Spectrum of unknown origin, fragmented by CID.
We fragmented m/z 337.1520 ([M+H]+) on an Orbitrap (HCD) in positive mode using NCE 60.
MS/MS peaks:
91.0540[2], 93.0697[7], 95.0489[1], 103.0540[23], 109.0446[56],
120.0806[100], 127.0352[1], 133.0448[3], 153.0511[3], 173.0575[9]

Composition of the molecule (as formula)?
C18H19F3N2O
Candidate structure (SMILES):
NC(CNC(=O)CC(c1ccccc1)C(F)(F)F)c1ccccc1
